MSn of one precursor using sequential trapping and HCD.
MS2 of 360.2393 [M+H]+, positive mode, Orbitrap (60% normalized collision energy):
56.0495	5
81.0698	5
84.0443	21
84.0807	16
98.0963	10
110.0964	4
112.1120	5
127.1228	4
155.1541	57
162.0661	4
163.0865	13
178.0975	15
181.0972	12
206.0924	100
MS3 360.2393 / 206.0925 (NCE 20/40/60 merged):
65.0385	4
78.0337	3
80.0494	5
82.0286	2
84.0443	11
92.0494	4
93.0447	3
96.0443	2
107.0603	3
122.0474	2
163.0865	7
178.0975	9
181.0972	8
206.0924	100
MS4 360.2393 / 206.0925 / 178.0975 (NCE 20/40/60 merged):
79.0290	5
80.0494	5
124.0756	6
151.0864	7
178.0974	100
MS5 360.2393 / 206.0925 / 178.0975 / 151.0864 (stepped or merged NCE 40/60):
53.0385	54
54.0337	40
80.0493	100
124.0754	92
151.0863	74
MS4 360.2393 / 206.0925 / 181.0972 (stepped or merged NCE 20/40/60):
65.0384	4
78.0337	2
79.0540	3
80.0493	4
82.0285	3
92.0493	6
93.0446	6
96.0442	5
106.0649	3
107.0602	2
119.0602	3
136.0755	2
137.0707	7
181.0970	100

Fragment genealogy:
C19H30N5O2+, minus C9H18N2 gives C10H12N3O2+, minus CO gives C9H12N3O+, minus CHN gives C8H11N2O+
1. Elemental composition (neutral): C19H29N5O2
2. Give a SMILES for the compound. CCN1CCC2CCC(C1)N2C(=O)Nc1ccc(N2CCOCC2)cn1
